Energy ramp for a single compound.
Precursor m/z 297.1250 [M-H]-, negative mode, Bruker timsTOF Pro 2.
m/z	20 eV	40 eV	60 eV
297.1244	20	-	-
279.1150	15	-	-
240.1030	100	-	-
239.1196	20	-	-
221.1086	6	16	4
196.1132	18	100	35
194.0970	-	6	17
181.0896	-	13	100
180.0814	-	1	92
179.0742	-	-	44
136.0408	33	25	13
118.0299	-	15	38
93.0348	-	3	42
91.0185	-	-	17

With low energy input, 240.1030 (C15H14NO2-) is the prominent product ion; with high energy input, 181.0896 (C13H11N-) is.
{"fragments": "279.1150 C17H15N2O2-, 240.1030 C15H14NO2-, 239.1196 C15H15N2O-, 196.1132 C14H14N-, 194.0970 C14H12N-, 181.0896 C13H11N-, 180.0814 C13H10N-, 179.0742 C13H9N-", "formula": "C17H18N2O3", "smiles": "CCc1cccc(NC(=O)COc2ccccc2C(N)=O)c1"}
